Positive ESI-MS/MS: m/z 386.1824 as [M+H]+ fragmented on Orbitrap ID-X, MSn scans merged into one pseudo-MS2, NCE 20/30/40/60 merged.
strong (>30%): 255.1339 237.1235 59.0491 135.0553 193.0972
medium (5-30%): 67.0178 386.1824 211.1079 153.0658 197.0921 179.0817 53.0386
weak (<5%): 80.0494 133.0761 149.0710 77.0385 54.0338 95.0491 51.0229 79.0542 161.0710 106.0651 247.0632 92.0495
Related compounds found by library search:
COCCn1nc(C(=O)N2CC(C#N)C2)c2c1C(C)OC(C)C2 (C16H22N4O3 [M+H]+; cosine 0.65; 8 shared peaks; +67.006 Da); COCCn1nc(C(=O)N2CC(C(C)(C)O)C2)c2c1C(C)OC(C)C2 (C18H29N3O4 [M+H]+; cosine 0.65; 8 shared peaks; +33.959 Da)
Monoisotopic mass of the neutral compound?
385.1750
Candidate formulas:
C19H23N5O4 (+0.3 ppm), C11H27N7O6S (+2.0 ppm), C21H30Cl2FN (+3.1 ppm), C20H19N9 (-3.2 ppm), C15H31NO8S (-5.0 ppm); 38 CHNOPSFCl formulas within 5 ppm
Formula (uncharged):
C19H23N5O4
Identify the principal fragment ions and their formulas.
237.1235 C12H17N2O3+; 211.1079 C10H15N2O3+; 197.0921 C9H13N2O3+; 193.0972 C10H13N2O2+; 179.0817 C9H11N2O2+; 153.0658 C7H9N2O2+; 135.0553 C7H7N2O+; 59.0491 C3H7O+
Suggested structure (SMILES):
O(C)CCn1nc(C(=O)N2CC(=O)Nc3cnccc32)c2c1C(C)OC(C)C2
